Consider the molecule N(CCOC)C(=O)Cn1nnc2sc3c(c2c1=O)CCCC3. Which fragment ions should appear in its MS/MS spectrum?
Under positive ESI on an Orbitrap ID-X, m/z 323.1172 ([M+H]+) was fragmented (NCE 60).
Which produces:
Ion m/z:
43.018,44.049,45.033,56.049,58.041,60.044,72.044,85.052,91.054,122.005,135.026,137.042,163.032,164.016,164.053,165.037,181.032,191.064,192.048,210.058
Relative intensity:
12,19,29,32,47,21,13,23,23,21,12,13,22,27,22,10,34,22,100,17
